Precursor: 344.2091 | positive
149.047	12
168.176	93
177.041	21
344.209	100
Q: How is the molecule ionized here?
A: [M+H]+
Q: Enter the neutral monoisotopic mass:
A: 343.2008
Q: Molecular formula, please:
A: C18H25N5O2
Q: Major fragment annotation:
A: 177.041 C7H5N4O2+, 168.176 C11H22N+, 149.047 C6H5N4O+
Q: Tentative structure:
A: O=C(Cn1ncn2nccc2c1=O)N1CCCC2(CCCCCC2)C1
Q: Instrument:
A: Bruker timsTOF Pro 2
Q: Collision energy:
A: 20 eV
Q: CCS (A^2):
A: 181.2
